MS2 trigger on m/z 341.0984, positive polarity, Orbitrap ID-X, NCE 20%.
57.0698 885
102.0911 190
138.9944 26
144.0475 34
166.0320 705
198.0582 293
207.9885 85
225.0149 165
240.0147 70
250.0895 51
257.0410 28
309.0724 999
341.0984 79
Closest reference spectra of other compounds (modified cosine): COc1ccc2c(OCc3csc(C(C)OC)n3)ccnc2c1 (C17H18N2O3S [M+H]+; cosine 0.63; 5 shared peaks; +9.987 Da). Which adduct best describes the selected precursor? [M+H]+. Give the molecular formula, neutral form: C15H20N2O3S2. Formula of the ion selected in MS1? C15H21N2O3S2+. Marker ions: 57.0698 = butyl cation. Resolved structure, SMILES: COC(=O)c1c(NC(=S)NC(=O)C(C)(C)C)sc2c1CCC2.
